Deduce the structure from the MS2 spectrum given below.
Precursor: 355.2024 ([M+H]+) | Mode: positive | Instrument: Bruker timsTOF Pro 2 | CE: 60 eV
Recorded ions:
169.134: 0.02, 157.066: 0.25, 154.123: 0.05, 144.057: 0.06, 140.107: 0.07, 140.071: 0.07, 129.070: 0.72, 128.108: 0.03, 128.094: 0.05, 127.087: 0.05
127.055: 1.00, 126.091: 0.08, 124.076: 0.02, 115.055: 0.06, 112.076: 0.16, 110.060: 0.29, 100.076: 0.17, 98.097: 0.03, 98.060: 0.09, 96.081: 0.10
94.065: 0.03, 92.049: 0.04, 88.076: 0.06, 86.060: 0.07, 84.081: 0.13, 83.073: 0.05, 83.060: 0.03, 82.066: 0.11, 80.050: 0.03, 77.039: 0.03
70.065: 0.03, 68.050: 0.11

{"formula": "C21H26N2O3", "groups": "amide, tertiary amine, benzene ring, morpholine, pyrrolidine", "smiles": "CC1CN(C(=O)COc2ccc3ccccc3c2)CC1N1CCOCC1"}
